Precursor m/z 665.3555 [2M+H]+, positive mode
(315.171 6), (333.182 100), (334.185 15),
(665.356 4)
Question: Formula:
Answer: C18H24N2O4
Question: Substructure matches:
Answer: carboxylic acid; amide; lactam; benzene ring
Question: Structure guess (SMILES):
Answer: C1C(=O)N(CC(C)C)CC1C(=O)Nc1cc(C(=O)O)c(C)cc1C
Question: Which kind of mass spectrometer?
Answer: Bruker timsTOF Pro 2
Question: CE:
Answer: 20 eV
Question: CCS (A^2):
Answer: 253.6
